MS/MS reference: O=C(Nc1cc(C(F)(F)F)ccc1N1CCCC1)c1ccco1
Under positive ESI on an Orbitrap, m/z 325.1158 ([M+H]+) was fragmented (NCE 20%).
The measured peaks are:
strong (>30%): 325.116 [C16H16F3N2O2+]
medium (5-30%): 307.105 [C16H14F3N2O+] 229.095 [C11H12F3N2+] 81.033
weak (<5%): 97.028 [C5H5O2+] 95.013 [C5H3O2+]
